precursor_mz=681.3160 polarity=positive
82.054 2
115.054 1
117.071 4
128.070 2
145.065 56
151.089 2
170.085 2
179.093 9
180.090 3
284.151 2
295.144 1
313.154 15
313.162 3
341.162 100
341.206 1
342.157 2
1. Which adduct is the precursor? [2M+H]+
2. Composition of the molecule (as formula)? C18H20N4O3
3. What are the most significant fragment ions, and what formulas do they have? 341.162 C18H21N4O3+; 179.093 C8H11N4O+; 145.065 C10H9O+; 117.071 C9H9+
4. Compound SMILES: C1Cc2cccc(C(=O)NC3CC(C(=O)O)CC3n3ccnn3)c2C1
5. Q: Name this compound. (3R,4S)-3-(2,3-dihydro-1H-indene-4-amido)-4-(1H-1,2,3-triazol-1-yl)cyclopentane-1-carboxylic acid
6. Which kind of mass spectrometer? Bruker timsTOF Pro 2
7. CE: 40 eV
8. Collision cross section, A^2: 251.7
